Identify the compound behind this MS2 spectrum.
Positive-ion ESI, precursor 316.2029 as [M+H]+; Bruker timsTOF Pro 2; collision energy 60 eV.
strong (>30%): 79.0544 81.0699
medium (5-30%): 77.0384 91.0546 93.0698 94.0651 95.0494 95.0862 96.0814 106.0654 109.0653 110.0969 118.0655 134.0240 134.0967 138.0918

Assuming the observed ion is [M+H]+, M is 316.2029 - 1.0073 = 315.1956 Da.
My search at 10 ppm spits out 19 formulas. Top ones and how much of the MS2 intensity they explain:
C15H26FN3O3 -0.6 ppm, 95%
C18H25N3O2 +3.0 ppm, 100%
C11H22FN9O +7.9 ppm, 97%
C18H25N3O2 (+3.0 ppm, RDBE 8) gives the best fit to the product ions.
MS2 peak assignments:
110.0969 C7H12N+, loss of C11H14N2O2
109.0653 C7H9O+, loss of C11H17N3O
106.0654 C7H8N+, loss of C11H18N2O2
81.0699 C6H9+, loss of C12H17N3O2
79.0544 C6H7+, loss of C12H19N3O2
Fragment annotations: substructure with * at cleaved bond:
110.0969 *CNC1CCCCC1*
109.0653 *C(=O)C1CCCCC1*
81.0699 *C1CCCCC1*
So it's CC1Cc2ccccc2N1C(=O)CNC1CCCCC1C(N)=O, which fits C18H25N3O2.
